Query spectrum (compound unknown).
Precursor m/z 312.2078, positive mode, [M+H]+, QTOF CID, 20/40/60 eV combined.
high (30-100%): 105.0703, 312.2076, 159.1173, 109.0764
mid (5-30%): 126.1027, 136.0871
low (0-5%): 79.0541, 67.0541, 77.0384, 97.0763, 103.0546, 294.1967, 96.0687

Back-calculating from [M+H]+, 312.2078 - 1.0073 yields a neutral mass of 311.2005 Da.
Entry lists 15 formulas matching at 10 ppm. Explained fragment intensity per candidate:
C16H26FN3O2 -1.2 ppm, 98%
C19H25N3O +2.4 ppm, 100%
C17H30NO2P -2.9 ppm, 75%
C12H22FN9 +7.4 ppm, 98%
C16H29N3OS -8.4 ppm, 98%
Coverage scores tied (C19H25N3O, C12H22FN9); formula set to C19H25N3O (+2.4 ppm, RDBE 9).
So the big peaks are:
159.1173 C12H15+, loss of C7H11N3O
136.0871 C7H10N3+, loss of C12H16O
126.1027 C6H12N3+, loss of C13H14O
109.0764 C6H9N2+, loss of C13H17NO
105.0703 C8H9+, loss of C11H17N3O
97.0763 C5H9N2+, loss of C14H17NO
79.0541 C6H7+, loss of C13H19N3O
77.0384 C6H5+, loss of C13H21N3O; phenyl
67.0541 C5H7+, loss of C14H19N3O
Result: N-[2-(1-methyl-1H-imidazol-2-yl)ethyl]-1-(3-methylphenyl)cyclopentane-1-carboxamide | C19H25N3O | Cc1cccc(C2(C(=O)NCCc3nccn3C)CCCC2)c1
